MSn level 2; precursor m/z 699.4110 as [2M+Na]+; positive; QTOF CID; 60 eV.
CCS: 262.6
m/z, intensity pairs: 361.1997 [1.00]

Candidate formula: C20H26N4O
How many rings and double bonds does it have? 10
